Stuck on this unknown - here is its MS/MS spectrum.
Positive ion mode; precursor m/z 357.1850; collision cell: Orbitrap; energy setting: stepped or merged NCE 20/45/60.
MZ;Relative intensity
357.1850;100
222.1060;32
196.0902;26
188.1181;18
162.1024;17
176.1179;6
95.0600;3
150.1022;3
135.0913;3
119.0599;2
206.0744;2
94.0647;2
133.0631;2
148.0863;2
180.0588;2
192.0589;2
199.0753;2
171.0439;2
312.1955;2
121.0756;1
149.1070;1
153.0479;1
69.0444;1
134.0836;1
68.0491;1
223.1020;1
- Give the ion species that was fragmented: [M+H]+
- Candidate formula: C18H24N6S
- What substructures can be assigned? aniline nitrogen, thioether, piperazine, pyrimidine
- Assigned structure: CSc1nc(C)c(C)c(N2CCN(c3ccnc(C4CC4)n3)CC2)n1
